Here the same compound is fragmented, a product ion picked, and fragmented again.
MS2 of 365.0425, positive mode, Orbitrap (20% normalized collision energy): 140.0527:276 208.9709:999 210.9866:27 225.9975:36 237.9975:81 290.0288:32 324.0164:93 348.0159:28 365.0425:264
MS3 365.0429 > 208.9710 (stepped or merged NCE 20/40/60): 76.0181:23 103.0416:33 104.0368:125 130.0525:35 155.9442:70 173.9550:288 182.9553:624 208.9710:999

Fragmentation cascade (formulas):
C15H18BrN4S+ -(C7H12N2S)-> C8H6BrN2+
adduct: [M+H]+
formula: C15H17BrN4S
smiles: Cc1nc(C)c(CCNCc2cn3ccc(Br)cc3n2)s1
